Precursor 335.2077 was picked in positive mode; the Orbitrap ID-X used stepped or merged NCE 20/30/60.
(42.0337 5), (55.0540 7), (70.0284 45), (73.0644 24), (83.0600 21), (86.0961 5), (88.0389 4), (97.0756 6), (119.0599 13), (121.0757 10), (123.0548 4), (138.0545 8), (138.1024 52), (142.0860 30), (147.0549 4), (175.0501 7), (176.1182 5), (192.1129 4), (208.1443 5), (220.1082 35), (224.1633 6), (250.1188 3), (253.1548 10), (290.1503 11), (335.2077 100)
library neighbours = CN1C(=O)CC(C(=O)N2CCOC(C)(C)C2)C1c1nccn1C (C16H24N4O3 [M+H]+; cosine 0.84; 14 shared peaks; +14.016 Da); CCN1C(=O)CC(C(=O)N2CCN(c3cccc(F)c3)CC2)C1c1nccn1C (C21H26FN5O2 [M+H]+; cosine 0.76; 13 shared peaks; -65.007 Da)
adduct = [M+H]+
neutral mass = 334.2005
candidate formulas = C17H26N4O3 (-0.2 ppm), C12H27ClN8O (+2.4 ppm), C12H26F4N4O2 (+3.7 ppm); 10 CHNOPSFCl formulas within 5 ppm
formula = C17H26N4O3
smiles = CCN1C(=O)CC(C(=O)N2CCOC(C)(C)C2)C1c1nccn1C
